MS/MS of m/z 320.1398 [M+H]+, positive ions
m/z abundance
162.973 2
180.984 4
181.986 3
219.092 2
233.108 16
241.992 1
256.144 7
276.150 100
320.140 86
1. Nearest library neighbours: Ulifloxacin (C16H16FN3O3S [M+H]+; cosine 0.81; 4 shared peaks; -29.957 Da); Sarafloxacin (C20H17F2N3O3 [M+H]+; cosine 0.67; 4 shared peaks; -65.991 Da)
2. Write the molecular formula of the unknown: C16H18FN3O3
3. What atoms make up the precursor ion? C16H19FN3O3+
4. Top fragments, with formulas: 276.150 C15H19FN3O+, 256.144 C15H18N3O+, 233.108 C13H14FN2O+
5. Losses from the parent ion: CO2 (carbon dioxide) to 276.150
6. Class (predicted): Quinoline carboxylic acids
7. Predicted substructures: carboxylic acid, secondary amine, aniline nitrogen, benzene ring, pyridine, piperazine, aryl fluoride
8. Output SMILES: N1(c2cc3c(cc2F)c(=O)c(C(=O)O)cn3CC)CCNCC1
9. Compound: norfloxacin
10. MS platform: Orbitrap ID-X
11. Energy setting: NCE 20
